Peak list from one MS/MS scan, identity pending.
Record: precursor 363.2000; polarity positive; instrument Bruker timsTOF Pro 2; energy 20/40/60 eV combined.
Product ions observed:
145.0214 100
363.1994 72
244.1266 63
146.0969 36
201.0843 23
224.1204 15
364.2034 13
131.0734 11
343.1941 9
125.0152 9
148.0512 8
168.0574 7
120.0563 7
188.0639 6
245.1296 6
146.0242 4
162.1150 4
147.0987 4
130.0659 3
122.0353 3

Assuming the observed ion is [M+H]+, M is 363.2000 - 1.0073 = 362.1927 Da.
10 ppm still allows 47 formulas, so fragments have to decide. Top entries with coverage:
C16H25F3N4O2 -0.7 ppm, 86%
C11H26ClF3N8 +1.7 ppm, 65%
C17H29F2N2O2P -2.1 ppm, 81%
C19H24F2N4O +2.5 ppm, 92%
C16H28F2N4OS -6.8 ppm, 86%
Since C19H24F2N4O explains more fragment intensity than any rival, it was chosen (+2.5 ppm, RDBE 9).
Explaining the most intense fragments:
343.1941 C19H24FN4O+, loss of hydrogen fluoride (FH)
244.1266 C11H16F2N3O+, loss of C8H9N
224.1204 C11H15FN3O+, loss of C8H10FN
201.0843 C9H11F2N2O+, loss of C10H14N2
188.0639 C7H8F2N3O+, loss of C12H17N
168.0574 C7H7FN3O+, loss of C12H18FN
146.0969 C10H12N+, loss of C9H13F2N3O
145.0214 C5H3F2N2O+, loss of C14H22N2
125.0152 C5H2FN2O+, loss of C14H23FN2
Explained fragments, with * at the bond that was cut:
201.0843 *C(=O)c1cnn(CC(C)C)c1C(F)F
146.0969 *CCN(C)c1ccccc1C*
145.0214 *C(=O)c1cnn(*)c1C(F)F
Solution: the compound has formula C19H24F2N4O and SMILES CC(C)Cn1ncc(C(=O)N2CCN(C)c3ccccc3C2)c1C(F)F.
